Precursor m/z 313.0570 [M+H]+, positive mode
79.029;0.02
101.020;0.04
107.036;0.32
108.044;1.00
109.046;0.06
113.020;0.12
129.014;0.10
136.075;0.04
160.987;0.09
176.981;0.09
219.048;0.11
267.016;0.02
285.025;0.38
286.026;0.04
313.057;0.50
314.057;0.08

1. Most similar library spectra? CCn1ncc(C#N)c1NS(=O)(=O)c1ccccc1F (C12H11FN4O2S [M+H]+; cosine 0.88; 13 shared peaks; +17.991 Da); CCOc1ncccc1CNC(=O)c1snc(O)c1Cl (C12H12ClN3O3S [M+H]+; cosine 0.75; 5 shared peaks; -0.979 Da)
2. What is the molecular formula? C12H10F2N4O2S
3. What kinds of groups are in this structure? nitrile; sulfonamide; benzene ring; pyrazole; aryl fluoride
4. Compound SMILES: CCn1ncc(C#N)c1NS(=O)(=O)c1c(F)cccc1F
5. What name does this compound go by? N-(4-cyano-1-ethyl-1H-pyrazol-5-yl)-2,6-difluorobenzene-1-sulfonamide
6. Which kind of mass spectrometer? Bruker timsTOF Pro 2
7. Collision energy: 20/40/60 eV combined
8. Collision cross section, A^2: 162.1
